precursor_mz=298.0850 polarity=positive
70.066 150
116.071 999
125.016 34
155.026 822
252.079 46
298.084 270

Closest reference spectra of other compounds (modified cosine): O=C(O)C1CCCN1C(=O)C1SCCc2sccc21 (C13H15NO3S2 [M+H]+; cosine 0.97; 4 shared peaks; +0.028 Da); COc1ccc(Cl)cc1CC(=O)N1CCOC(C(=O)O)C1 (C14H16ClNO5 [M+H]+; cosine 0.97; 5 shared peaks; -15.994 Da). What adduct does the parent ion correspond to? [M+H]+. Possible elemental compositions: C14H16ClNO4 (+3.2 ppm), C11H13FN5O2P (-4.6 ppm), C9H16ClF4NO3 (+7.5 ppm), C8H14F2N5O3P (-8.4 ppm); 46 CHNOPSFCl formulas within 10 ppm. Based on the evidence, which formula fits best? C14H16ClNO4. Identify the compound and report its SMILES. COc1cccc(Cl)c1CC(=O)N1CCCC1C(=O)O. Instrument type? Bruker timsTOF Pro 2. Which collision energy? 20 eV. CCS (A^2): 161.6.
